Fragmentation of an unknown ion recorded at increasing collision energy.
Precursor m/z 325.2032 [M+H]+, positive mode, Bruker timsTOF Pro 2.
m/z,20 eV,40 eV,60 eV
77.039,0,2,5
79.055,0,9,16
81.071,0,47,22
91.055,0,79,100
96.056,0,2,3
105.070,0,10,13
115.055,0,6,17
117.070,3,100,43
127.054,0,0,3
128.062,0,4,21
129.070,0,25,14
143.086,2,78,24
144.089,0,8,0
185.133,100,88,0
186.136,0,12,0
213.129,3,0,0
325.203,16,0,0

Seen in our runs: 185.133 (C14H17+) tops the low-energy scan, 91.055 (C7H7+) tops the high-energy scan.
1. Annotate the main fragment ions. 185.133 C14H17+, 129.070 C10H9+, 128.062 C10H8+, 117.070 C9H9+, 115.055 C9H7+, 105.070 C8H9+, 91.055 C7H7+, 81.071 C6H9+
2. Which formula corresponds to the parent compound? C19H24N4O
3. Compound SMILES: CC(NC(=O)C1(Cc2ccccc2)CC2CCC1C2)c1nc[nH]n1
